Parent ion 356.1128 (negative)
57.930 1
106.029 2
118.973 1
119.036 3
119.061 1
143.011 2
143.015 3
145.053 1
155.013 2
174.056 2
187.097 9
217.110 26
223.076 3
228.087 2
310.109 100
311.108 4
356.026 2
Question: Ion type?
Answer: [M+HCOO]-
Question: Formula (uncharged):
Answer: C13H18ClN5O2
Question: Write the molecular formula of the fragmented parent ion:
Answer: C14H19ClN5O4-
Question: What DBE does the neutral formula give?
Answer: 7
Question: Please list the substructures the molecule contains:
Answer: amide, pyrrolidine, pyrimidine, aryl chloride
Question: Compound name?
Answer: (3aR,7aR)-2-(6-amino-5-chloropyrimidin-4-yl)-N-methyl-octahydropyrano[3,4-c]pyrrole-7a-carboxamide
Question: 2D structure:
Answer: CNC(=O)C12CCOCC1CN(c1ncnc(N)c1Cl)C2
Question: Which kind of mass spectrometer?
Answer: Bruker timsTOF Pro 2
Question: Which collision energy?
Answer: 20/40/60 eV combined
Question: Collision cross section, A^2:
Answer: 181.0
